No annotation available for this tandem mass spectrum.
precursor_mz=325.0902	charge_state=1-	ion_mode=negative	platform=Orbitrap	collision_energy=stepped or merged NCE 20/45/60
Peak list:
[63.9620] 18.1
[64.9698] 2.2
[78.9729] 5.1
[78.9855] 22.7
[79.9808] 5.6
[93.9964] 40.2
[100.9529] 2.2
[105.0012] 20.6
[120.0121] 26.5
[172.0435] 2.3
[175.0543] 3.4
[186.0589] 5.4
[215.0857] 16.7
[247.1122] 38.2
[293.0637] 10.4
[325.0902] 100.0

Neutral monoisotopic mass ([M-H]-): 325.0902 + 1.0073 = 326.0975 Da
36 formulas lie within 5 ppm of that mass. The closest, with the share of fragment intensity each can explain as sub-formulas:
C9H16F2N6O3S +0.6 ppm, 99%
C10H20FN4O3PS -0.9 ppm, 99%
C11H22N2O5S2 +1.4 ppm, 100%
C13H19N4O2PS +2.6 ppm, 99%
C12H15FN6O2S +4.2 ppm, 99%
We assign C11H22N2O5S2, which fits the MS/MS peaks best (+1.4 ppm; RDBE = 2).
Observed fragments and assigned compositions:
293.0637 C10H17N2O4S2-, loss of methanol (CH4O)
247.1122 C10H19N2O3S-, loss of CH2O2S
215.0857 C9H15N2O2S-, loss of C2H6O3S
120.0121 C3H6NO2S-, loss of C8H15NO3S
105.0012 C3H5O2S-, loss of C8H16N2O3S
93.9964 CH4NO2S-, loss of C10H17NO3S
79.9808 H2NO2S-, loss of C11H19NO3S
78.9855 CH3O2S-, loss of C10H18N2O3S
63.9620 O2S-, loss of C11H21N2O3S
Bond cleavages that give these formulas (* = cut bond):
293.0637 *C1(CNS(=O)(=O)C2CC2)CCN(S(C)(=O)=O)CC1
247.1122 *N1CCC(CNS(=O)(=O)C2CC2)(OC)CC1
215.0857 *N1CCC(*)(CNS(=O)(=O)C2CC2)CC1
120.0121 *NS(=O)(=O)C1CC1
All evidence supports C11H22N2O5S2 with the connectivity COC1(CNS(=O)(=O)C2CC2)CCN(S(C)(=O)=O)CC1.
